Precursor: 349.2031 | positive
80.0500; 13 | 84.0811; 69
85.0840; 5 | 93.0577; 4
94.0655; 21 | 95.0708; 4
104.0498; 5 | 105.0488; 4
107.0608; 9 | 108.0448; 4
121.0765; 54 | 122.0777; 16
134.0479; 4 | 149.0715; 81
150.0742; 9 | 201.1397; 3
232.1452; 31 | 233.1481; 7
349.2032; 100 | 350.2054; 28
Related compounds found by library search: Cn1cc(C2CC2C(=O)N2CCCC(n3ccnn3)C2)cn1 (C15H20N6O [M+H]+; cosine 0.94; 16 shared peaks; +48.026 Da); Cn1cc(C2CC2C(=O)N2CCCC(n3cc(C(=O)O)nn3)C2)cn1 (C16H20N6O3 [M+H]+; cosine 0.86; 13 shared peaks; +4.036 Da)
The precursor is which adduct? [M+H]+
State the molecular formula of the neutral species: C21H24N4O
Compound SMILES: Cn1cc(C2CC2C(=O)N2CCCCC2C(C#N)c2ccccc2)cn1
MS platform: Bruker timsTOF Pro 2
Energy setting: stepped 20/40/60 eV
CCS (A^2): 193.5
